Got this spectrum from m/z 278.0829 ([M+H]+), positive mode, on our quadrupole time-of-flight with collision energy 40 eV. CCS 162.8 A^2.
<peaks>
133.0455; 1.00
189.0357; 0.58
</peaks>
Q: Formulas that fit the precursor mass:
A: C8H18Cl2FN3O2 (-1.4 ppm), C14H12FNO4 (+2.1 ppm), C14H15NO3S (-5.9 ppm); 33 CHNOPSFCl formulas within 10 ppm
Q: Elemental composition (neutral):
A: C14H12FNO4
Q: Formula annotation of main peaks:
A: 189.0357 C11H6FO2+, 133.0455 C9H6F+
Q: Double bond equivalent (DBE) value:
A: 9
Q: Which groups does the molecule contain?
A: carboxylic acid, amide, benzene ring, furan, aryl fluoride
Q: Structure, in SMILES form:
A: O=C(O)CCNC(=O)c1ccc(-c2ccc(F)cc2)o1
